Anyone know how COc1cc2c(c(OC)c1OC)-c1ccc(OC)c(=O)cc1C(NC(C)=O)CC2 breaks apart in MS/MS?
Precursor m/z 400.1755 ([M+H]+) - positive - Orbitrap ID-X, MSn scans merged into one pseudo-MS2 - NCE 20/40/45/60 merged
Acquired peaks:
| m/z | rel. int. | ion |
|---|---|---|
| 267.1012 | 18 | C17H15O3+ |
| 282.1248 | 15 | C18H18O3+ |
| 295.0964 | 14 | C18H15O4+ |
| 310.1194 | 11 | C19H18O4+ |
| 311.0914 | 7 | C18H15O5+ |
| 341.1379 | 7 | C20H21O5+ |
| 358.1643 | 7 | C20H24NO5+ |
| 400.1755 | 100 | C22H26NO6+ |
